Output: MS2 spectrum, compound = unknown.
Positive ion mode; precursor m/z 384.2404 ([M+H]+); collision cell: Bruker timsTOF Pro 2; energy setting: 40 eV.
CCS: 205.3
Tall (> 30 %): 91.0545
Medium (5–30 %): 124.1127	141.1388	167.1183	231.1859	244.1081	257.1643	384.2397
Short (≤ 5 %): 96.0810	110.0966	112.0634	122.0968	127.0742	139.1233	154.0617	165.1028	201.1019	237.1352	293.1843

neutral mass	383.2321
precursor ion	C21H30N5O2+
fragments	257.1643 C16H21N2O+, 244.1081 C13H14N3O2+, 231.1859 C15H23N2+, 167.1183 C9H15N2O+, 154.0617 C6H8N3O2+, 141.1388 C8H17N2+, 124.1127 C8H14N+, 91.0545 C7H7+
diagnostic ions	91.0545 = benzyl/tropylium
formula	C21H29N5O2
rdbe	10
groups	methoxy, tertiary amine, urea, benzene ring, piperidine, pyrrolidine, pyrazole
smiles	COc1nn(C)cc1NC(=O)N1CCC2(CCN(Cc3ccccc3)CC2)C1
name	8-benzyl-N-(3-methoxy-1-methyl-1H-pyrazol-4-yl)-2,8-diazaspiro[4.5]decane-2-carboxamide
